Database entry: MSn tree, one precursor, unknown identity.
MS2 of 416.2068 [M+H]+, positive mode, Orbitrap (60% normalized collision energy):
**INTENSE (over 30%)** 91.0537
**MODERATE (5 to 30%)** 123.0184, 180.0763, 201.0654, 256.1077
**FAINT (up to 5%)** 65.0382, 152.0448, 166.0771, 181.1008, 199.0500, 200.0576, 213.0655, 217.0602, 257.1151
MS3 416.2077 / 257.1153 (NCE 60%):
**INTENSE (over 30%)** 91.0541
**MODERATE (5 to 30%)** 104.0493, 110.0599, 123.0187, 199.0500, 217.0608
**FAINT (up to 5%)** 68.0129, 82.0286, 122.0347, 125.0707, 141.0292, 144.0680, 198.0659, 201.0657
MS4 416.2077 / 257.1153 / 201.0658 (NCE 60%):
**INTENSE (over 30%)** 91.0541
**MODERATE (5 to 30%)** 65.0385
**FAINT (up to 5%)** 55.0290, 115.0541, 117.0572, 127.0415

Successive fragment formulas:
C24H26N5O2+, minus C10H11N2 gives C14H15N3O2+, minus C3H6N gives C11H9N2O2+
Elemental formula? C24H25N5O2
Suggested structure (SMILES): c1nccn1CCCNC(=O)c1cn(Cc2ccccc2)nc1OCc1ccccc1
